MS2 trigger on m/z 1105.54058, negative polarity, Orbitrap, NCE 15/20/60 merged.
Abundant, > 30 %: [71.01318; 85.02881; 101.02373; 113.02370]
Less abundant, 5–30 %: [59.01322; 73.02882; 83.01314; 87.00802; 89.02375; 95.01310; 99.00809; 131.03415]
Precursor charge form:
[M+HCOO]-
Exact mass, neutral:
1060.5454
So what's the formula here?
C52H84O22
Can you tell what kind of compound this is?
Prenol lipids
Structural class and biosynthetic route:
Terpenoids > Triterpenoids > Oleanane triterpenoids
Any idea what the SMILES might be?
CC1(C=O)CCC23COC4(CCC5C6(C)CCC(OC7OCC(OC8OC(CO)C(O)C(O)C8OC8OCC(O)C(O)C8O)C(O)C7OC7OC(CO)C(O)C(O)C7O)C(C)(C)C6CCC5(C)C4(C)CC2O)C3C1
Which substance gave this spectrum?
Ardisiacrispin A
Isolated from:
Cyclamen coum, Ardisia crenata, Cyclamen repandum, Cyclamen mirabile and 16 more
